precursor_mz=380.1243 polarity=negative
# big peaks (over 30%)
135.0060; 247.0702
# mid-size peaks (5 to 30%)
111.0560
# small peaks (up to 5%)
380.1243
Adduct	[M-H]-
Formula	C18H18F3N3O3
Precursor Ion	C18H17F3N3O3-
Groups	amide, urea, benzene ring, piperazine, furan, trifluoromethyl
Smiles	Cc1ccc(NC(=O)N2CCN(C(=O)c3ccoc3C(F)(F)F)CC2)cc1
Instrument	Orbitrap ID-X
Collision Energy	20% (normalized)
